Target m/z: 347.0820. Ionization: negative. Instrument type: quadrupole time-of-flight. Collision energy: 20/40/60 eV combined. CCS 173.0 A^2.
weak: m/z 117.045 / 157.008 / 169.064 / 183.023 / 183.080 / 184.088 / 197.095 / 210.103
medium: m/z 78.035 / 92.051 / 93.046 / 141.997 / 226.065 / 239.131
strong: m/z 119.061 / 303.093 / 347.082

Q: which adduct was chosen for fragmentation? [M-H]-. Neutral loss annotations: CO2 (carbon dioxide) to 303.093. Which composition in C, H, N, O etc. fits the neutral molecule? C15H16N4O4S. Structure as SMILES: O=C(O)c1cccc(N2CCN(S(=O)(=O)c3cccnc3)CC2)n1.
